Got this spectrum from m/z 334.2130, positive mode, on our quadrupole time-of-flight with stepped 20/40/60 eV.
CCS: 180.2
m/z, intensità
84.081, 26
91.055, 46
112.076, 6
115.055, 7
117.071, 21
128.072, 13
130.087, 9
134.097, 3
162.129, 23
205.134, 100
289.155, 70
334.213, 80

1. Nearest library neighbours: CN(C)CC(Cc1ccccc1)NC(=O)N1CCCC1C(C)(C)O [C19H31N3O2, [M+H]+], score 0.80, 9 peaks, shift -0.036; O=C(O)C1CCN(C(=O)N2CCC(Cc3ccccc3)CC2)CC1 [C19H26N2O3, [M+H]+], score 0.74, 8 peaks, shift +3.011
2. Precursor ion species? [M+H]+
3. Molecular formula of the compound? C18H27N3O3
4. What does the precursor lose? C2H7N (dimethylamine or ethylamine) to 289.155
5. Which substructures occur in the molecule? carboxylic acid, tertiary amine, urea, benzene ring, piperidine
6. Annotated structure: CN(C)CC(Cc1ccccc1)NC(=O)N1CCCC(C(=O)O)C1
